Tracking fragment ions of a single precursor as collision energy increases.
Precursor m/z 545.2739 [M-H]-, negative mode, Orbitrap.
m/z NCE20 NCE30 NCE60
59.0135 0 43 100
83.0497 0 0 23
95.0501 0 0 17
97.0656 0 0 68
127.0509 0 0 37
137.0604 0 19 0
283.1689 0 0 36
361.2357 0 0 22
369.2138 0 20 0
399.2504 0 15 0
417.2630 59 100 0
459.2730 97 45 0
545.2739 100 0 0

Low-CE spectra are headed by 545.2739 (C30H41O9-); high-CE spectra are headed by 59.0135 (C2H3O2-).
Write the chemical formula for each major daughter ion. 459.2730 C27H39O6-; 417.2630 C25H37O5-; 137.0604 C8H9O2-; 97.0656 C6H9O-; 95.0501 C6H7O-; 83.0497 C5H7O-; 59.0135 C2H3O2-. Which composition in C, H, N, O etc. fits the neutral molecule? C30H42O9. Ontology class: Prenol lipids / Triterpenoids. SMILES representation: CC(=O)OC1CC(OC(C)=O)C2(C)C(CC(O)C3(C)C2CCC2(C)C(C4=CC(=O)OC4O)CC4OC423)C1(C)C.
